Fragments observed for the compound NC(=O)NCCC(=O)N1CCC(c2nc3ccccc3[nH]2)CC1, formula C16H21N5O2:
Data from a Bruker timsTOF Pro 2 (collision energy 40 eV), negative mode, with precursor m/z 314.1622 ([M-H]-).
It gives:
171.093[3]
183.092[10]
198.103[5]
200.119[100]
254.130[35]
